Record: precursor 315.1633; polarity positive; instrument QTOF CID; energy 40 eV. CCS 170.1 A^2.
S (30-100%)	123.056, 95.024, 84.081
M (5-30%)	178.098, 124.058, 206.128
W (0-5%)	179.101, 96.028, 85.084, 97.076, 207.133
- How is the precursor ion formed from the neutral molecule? [M+H]+
- Elemental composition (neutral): C14H20F2N4O2
- Annotated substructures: amide; piperidine; pyrazole
- Can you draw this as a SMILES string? FC(F)CNC(=O)C1CCCCN1C(=O)c1ccnn1CC
